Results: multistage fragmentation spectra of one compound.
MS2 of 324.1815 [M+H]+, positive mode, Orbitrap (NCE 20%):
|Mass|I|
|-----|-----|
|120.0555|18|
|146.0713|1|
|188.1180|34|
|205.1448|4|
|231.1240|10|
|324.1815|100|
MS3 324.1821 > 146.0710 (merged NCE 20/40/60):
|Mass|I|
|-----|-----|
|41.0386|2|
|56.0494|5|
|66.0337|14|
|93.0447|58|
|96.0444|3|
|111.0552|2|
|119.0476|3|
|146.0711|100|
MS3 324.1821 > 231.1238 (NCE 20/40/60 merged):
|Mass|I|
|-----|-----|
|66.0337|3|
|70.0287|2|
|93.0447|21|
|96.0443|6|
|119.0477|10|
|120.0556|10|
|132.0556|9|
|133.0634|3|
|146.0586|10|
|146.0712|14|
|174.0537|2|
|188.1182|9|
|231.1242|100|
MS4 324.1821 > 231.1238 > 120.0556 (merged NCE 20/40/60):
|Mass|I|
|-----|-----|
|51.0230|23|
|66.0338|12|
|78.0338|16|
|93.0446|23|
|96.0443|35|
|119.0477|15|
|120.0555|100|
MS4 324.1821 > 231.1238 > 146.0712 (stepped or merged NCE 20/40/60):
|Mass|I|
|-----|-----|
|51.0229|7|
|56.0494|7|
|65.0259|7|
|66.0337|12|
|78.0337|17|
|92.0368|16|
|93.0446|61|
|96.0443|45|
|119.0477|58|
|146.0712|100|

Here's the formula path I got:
C18H22N5O+ -(C10H14N2O)-> C8H8N3+
C18H22N5O+ -(C6H7N)-> C12H15N4O+ -(C6H9NO)-> C6H6N3+
C18H22N5O+ -(C6H7N)-> C12H15N4O+ -(C4H7NO)-> C8H8N3+
Anyone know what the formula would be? C18H21N5O
Please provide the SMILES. CC(C)CC(NC(=O)Nc1ccccc1)c1nnc2ccccn12
